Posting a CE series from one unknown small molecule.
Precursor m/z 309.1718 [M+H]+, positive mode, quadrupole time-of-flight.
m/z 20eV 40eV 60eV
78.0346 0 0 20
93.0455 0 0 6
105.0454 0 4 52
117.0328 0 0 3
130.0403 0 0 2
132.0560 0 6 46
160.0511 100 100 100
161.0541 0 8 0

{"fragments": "160.0511 C8H6N3O+; 132.0560 C7H6N3+", "formula": "C18H20N4O", "smiles": "n12ccc(C)nc1c(C(=O)Nc1ccc(CC)c(CC)c1)cn2"}
